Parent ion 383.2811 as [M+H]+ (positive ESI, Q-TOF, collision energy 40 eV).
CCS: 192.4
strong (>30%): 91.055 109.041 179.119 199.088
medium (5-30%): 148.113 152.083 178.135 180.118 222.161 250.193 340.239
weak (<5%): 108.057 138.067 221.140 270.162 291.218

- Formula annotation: C23H34N4O
- Which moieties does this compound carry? amide, tertiary amine, benzene ring, pyrazole
- Structure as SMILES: n1c(C(=O)N2CCN(Cc3ccccc3)CC(C)C2)cc(C)n1C(CC)CC
